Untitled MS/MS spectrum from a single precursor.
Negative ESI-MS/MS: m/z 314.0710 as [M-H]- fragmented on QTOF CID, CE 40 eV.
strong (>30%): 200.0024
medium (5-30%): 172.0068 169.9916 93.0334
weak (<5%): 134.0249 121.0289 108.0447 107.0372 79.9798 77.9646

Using [M-H]-, the arithmetic 314.0710 + 1.0073 gives 315.0783 Da for M.
Taking C13H17NO6S from the 55 candidates at 10 ppm (+2.0 ppm error, RDBE 6).
Main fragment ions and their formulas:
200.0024 C7H6NO4S-, loss of C6H10O2
172.0068 C6H6NO3S-, loss of C7H10O3
169.9916 C6H4NO3S-, loss of C7H12O3
93.0334 C6H5O-, loss of C7H11NO5S
77.9646 NO2S-, loss of C13H16O4
Fragment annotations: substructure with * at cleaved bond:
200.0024 *NS(=O)(=O)c1ccc2c(c1)OCO2
77.9646 *NS(*)(=O)=O
Our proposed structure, CC(C)C(CNS(=O)(=O)c1ccc2c(c1)OCO2)C(=O)O, matches the formula C13H17NO6S.
